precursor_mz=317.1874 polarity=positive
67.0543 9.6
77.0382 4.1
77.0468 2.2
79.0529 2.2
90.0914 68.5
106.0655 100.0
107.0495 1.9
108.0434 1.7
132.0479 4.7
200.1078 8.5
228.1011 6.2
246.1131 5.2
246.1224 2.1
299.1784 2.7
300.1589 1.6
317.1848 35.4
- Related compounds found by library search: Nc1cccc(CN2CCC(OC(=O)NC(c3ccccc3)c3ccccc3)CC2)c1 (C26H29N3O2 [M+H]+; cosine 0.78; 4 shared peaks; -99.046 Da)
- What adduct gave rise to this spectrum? [M+H]+
- Neutral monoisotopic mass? 316.1787
- Empirical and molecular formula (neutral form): C18H24N2O3
- Fragmentation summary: 228.1011 C14H14NO2+, 200.1078 C13H14NO+, 106.0655 C7H8N+, 90.0914 C4H12NO+, 67.0543 C5H7+
- Candidate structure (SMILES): CCC(CO)NC(=O)Cc1ccc(NC(=O)C2CC=CC2)cc1
- Name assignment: N-(4-{[(1-hydroxybutan-2-yl)carbamoyl]methyl}phenyl)cyclopent-3-ene-1-carboxamide
- MS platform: Bruker timsTOF Pro 2
- CE: stepped 20/40/60 eV
